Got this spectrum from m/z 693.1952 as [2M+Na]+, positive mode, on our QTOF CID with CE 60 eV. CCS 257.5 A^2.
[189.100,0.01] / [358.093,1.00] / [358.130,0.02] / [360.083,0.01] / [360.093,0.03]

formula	C16H18ClN3O3
rdbe	9
smiles	O=C(CCn1c(=O)oc2cc(Cl)ccc21)N1CC2CNCC2C1
